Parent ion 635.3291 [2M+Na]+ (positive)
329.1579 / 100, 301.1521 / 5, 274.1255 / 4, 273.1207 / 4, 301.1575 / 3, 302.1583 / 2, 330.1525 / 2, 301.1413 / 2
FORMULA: C15H22N4O3
INSTRUMENT: Bruker timsTOF Pro 2
COLLISION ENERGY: stepped 20/40/60 eV
CCS: 247.6
